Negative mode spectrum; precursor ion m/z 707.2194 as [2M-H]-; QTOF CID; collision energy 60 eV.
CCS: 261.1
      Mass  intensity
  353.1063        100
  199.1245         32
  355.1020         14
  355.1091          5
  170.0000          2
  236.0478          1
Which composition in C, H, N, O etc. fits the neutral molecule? C20H19ClN2O2. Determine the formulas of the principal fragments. 353.1063 C20H18ClN2O2-, 199.1245 C13H15N2-. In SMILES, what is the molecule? O=C(c1cc(Cl)ccc1O)N1CCC(c2c[nH]c3ccccc23)CC1.
